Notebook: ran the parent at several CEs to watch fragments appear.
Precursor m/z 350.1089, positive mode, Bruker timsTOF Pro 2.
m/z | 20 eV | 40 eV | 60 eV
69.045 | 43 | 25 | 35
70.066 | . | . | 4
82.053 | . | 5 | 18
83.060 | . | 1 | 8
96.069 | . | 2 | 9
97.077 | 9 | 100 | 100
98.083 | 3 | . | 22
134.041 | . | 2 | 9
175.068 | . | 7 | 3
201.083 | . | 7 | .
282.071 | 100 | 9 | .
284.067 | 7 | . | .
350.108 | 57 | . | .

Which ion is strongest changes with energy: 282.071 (C12H13FN3O2S+) at the low end, 97.077 (C5H9N2+) at the high end.
Note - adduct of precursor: [M+H]+
Which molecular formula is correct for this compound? C15H16FN5O2S
Best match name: 5-fluoro-2-{[3-(1H-imidazol-2-yl)-4-methylpiperazin-1-yl]sulfonyl}benzonitrile
Structure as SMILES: CN1CCN(S(=O)(=O)c2ccc(F)cc2C#N)CC1c1ncc[nH]1
